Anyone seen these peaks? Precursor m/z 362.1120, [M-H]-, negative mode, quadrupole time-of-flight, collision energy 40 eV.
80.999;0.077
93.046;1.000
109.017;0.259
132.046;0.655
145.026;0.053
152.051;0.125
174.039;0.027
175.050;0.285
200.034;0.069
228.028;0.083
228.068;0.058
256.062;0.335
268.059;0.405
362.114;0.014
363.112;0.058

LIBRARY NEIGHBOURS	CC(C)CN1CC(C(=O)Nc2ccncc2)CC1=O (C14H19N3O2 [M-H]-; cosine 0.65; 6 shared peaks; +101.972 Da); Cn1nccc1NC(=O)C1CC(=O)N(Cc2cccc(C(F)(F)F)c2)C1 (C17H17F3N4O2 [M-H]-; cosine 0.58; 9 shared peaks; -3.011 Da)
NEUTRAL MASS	363.1195
CANDIDATE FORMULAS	C18H16F3N3O2 (-0.5 ppm), C17H22N3O2PS (+6.2 ppm), C14H21NO10 (+7.5 ppm); 95 CHNOPSFCl formulas within 10 ppm
FORMULA	C18H16F3N3O2
FRAGMENTS	268.059 C13H9F3NO2-, 175.050 C9H7N2O2-, 93.046 C5H5N2-
RDBE	11
GROUPS	amide; lactam; benzene ring; pyridine; trifluoromethyl
SMILES	FC(F)(F)c1cccc(CN2CC(C(=O)Nc3ccccn3)CC2=O)c1
